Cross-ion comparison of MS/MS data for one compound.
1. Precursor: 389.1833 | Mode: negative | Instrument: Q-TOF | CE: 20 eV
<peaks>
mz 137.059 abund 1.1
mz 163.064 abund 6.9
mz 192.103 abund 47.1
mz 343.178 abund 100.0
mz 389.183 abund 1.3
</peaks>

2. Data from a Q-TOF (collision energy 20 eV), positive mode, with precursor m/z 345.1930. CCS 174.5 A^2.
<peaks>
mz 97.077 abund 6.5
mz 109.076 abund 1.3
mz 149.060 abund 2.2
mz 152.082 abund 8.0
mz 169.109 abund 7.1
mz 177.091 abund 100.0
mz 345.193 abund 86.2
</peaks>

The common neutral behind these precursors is 344.1851 from 389.1833 as [M+HCOO]-, 344.1857 from 345.1930 as [M+H]+.
Question: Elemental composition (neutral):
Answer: C18H24N4O3
Question: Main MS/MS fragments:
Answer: from the [M+H]+ precursor, 177.091 C11H13O2+, 169.109 C7H13N4O+, 152.082 C7H10N3O+, 97.077 C5H9N2+
Question: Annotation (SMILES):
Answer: CCOc1ccc2c(c1)C(NC(=O)NCc1cc(C)nn1C)CCO2
